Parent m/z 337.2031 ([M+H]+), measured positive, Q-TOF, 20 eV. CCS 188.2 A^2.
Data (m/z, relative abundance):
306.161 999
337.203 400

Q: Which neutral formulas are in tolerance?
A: C20H24N4O (+2.4 ppm), C12H28N6O3S (+4.4 ppm), C14H26F2N4O3 (-4.4 ppm), C17H30F2O2S (+7.0 ppm); 25 CHNOPSFCl formulas within 10 ppm
Q: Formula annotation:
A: C20H24N4O
Q: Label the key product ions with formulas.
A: 306.161 C19H20N3O+
Q: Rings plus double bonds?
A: 11
Q: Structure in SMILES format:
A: C1C(NC)CCCN1c1ccc(C(=O)N2CCc3ccccc32)cn1
